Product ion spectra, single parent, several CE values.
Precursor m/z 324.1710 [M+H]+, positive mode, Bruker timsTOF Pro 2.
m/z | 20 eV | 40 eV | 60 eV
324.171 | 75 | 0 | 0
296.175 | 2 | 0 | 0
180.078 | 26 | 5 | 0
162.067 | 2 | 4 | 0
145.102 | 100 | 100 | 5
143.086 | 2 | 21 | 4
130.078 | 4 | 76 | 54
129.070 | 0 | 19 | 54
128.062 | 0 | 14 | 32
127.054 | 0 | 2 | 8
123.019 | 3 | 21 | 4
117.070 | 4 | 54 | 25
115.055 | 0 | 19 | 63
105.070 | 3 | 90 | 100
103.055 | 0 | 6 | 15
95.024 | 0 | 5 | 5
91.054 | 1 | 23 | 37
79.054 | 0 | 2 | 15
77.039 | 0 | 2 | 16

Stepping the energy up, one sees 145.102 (C11H13+) lose its lead to 105.070 (C8H9+).
{"formula": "C19H21N3O2", "smiles": "Cc1ccccc1C1CC(N(C(=O)c2ccc(=O)[nH]n2)C2CC2)C1", "name": "N-cyclopropyl-N-[3-(2-methylphenyl)cyclobutyl]-6-oxo-1,6-dihydropyridazine-3-carboxamide"}
